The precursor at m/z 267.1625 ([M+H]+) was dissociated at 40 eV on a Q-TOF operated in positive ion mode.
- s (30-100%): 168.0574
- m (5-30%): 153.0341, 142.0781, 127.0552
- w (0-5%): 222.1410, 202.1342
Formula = C13H19FN4O
Name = 2-[(6-ethyl-5-fluoropyrimidin-4-yl)amino]cyclohexane-1-carboxamide
Smiles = CCc1ncnc(NC2CCCCC2C(N)=O)c1F
